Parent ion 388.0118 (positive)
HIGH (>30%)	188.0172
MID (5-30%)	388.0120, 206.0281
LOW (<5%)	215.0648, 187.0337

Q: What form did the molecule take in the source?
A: [M+H]+
Q: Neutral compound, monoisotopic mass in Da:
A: 387.0041
Q: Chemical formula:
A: C17H14BrN3OS
Q: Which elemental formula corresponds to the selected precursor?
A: C17H15BrN3OS+
Q: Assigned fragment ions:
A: 215.0648 C12H11N2S+, 188.0172 C10H6NOS+
Q: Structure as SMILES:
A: CCN(C(=O)c1csc(-c2ccccc2)n1)c1ccc(Br)cn1
Q: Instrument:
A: Bruker timsTOF Pro 2
Q: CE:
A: 20 eV
Q: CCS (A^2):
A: 181.4
